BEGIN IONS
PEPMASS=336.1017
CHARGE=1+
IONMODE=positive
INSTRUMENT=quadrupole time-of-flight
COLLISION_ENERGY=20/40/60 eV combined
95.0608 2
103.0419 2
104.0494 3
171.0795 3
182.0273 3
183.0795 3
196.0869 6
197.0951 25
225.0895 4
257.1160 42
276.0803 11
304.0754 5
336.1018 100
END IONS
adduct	[M+H]+
neutral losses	CH4O (methanol) to 304.0754
formula	C15H17N3O4S
smiles	COC(=O)C1CCc2nnc(-c3ccc(S(C)(=O)=O)cc3)n2C1
